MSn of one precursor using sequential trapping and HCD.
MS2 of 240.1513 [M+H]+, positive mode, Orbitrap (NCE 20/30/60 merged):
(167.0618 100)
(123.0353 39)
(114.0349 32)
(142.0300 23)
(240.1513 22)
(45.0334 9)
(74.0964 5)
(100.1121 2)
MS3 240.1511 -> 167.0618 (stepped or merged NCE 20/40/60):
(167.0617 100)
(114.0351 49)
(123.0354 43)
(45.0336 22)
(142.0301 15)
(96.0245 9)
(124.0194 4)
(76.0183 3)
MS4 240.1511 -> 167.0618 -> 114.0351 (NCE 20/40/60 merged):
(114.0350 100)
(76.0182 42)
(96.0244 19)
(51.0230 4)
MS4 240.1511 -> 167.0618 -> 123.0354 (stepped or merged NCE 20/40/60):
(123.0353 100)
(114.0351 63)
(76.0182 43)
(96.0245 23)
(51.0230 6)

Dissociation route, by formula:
C12H19FN3O+ -(C4H11N)-> C8H8FN2O+ -(C3H3N)-> C5H5FNO+
C12H19FN3O+ -(C4H11N)-> C8H8FN2O+ -(C2H4O)-> C6H4FN2+
FORMULA	C12H18FN3O
SMILES	CCN(CC)CCNC(=O)c1ccc(F)cn1
NAME	Melanin probe-1
